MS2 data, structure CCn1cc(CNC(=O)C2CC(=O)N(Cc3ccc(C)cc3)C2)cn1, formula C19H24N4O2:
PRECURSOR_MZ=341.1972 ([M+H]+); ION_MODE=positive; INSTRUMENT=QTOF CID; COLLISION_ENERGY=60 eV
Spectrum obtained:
(77.0390,223)
(79.0545,240)
(81.0451,506)
(97.0768,29)
(103.0548,163)
(105.0703,1000)
(109.0765,262)
CCS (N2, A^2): 171.2
